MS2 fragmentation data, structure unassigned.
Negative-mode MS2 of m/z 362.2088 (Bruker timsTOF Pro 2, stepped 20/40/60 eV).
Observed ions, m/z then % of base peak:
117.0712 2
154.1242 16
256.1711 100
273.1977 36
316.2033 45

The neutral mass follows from [M+HCOO]- as 362.2088 - 44.9982 = 317.2106 Da.
Taking C18H27N3O2 from the 12 candidates at 10 ppm (+0.9 ppm error, RDBE 7).
Main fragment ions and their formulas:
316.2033 C18H26N3O2-, loss of formic acid from the adduct (CH2O2)
273.1977 C17H25N2O-, loss of C2H3NO3
256.1711 C17H22NO-, loss of C2H6N2O3
154.1242 C9H16NO-, loss of C10H12N2O3
Fragment-to-structure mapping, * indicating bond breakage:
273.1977 *NC(CC(=O)NC1CCCCCC1)c1cccc(C)c1
256.1711 *C(CC(=O)NC1CCCCCC1)c1cccc(C)c1
154.1242 *CC(=O)NC1CCCCCC1
Identification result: 3-(carbamoylamino)-N-cycloheptyl-3-(3-methylphenyl)propanamide (C18H27N3O2) with SMILES Cc1cccc(C(CC(=O)NC2CCCCCC2)NC(N)=O)c1.
